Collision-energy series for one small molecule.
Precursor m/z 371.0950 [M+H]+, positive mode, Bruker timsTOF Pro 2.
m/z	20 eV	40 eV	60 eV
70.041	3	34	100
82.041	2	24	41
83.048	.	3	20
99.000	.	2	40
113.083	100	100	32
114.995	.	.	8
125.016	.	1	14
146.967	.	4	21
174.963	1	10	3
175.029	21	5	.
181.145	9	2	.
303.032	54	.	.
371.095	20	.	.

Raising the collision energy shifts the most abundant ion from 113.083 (C4H9N4+) to 70.041 (C2H4N3+).
Identify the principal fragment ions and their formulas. 303.032 C10H12ClN4O3S+, 175.029 C4H7N4O2S+, 146.967 C5H4ClOS+, 113.083 C4H9N4+, 99.000 C5H4Cl+, 83.048 C5H7O+, 82.041 C3H4N3+, 70.041 C2H4N3+. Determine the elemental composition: C15H19ClN4O3S. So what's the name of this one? 5-chloro-2-(2-cyclopropylethoxy)-N-methyl-N-[(4H-1,2,4-triazol-3-yl)methyl]benzene-1-sulfonamide. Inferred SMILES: CN(Cc1nnc[nH]1)S(=O)(=O)c1cc(Cl)ccc1OCCC1CC1.
